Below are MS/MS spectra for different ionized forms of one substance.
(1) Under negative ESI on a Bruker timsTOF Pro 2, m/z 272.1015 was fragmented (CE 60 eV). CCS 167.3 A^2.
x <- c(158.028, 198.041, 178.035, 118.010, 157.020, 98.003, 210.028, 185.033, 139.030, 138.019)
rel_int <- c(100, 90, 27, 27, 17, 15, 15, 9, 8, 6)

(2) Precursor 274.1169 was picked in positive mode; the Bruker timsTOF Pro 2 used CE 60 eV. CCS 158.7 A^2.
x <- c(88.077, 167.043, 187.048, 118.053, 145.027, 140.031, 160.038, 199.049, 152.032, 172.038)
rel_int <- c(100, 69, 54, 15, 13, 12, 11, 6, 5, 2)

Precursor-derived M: 273.1088 from 272.1015 as [M-H]-; 273.1096 from 274.1169 as [M+H]+.
Predicted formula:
C12H14F3N3O
Give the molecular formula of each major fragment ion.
from the [M-H]- precursor, 198.041 C9H5F3N2-, 178.035 C9H4F2N2-, 158.028 C9H3FN2-, 157.020 C9H2FN2-, 98.003 C7N-
Report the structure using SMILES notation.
CN(CCO)Cc1nc2cc(C(F)(F)F)ccc2[nH]1
Identity:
2-[methyl({[5-(trifluoromethyl)-1H-1,3-benzodiazol-2-yl]methyl})amino]ethan-1-ol
